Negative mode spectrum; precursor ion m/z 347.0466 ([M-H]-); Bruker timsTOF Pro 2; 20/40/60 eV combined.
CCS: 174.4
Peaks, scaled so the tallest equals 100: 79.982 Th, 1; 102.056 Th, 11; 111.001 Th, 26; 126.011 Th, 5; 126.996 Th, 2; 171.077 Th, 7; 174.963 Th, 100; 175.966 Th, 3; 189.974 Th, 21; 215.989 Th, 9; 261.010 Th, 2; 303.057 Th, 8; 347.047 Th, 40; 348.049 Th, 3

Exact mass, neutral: 348.0547. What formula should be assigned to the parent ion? C13H16ClN2O5S-. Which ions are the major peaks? 215.989 C8H7ClNO2S-; 189.974 C6H5ClNO2S-; 174.963 C6H4ClO2S-; 111.001 C6H4Cl-; 102.056 C4H8NO2-. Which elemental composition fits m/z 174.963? C6H4ClO2S-. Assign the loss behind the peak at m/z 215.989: C5H9NO3. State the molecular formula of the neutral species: C13H17ClN2O5S. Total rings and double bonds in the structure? 6. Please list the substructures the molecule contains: carboxylic acid, amide, sulfonamide, benzene ring, aryl chloride. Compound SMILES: C(C)C(NC(=O)C(C)NS(=O)(=O)c1ccc(Cl)cc1)C(=O)O. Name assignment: 2-[2-(4-chlorobenzenesulfonamido)propanamido]butanoic acid.
